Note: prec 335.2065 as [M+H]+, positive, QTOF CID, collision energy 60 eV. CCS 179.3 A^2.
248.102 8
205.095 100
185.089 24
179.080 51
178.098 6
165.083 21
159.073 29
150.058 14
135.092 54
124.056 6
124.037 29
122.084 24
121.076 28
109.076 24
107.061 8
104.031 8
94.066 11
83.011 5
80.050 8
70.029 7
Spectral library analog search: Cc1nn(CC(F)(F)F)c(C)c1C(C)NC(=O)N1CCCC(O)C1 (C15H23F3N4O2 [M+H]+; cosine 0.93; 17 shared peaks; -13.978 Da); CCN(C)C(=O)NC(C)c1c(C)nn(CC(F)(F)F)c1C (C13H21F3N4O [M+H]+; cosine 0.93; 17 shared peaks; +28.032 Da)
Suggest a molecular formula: C15H25F3N4O
The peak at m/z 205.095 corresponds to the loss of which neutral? C6H14N2O
Proposed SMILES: CCC(C)(C)NC(=O)NC(C)c1c(C)nn(CC(F)(F)F)c1C
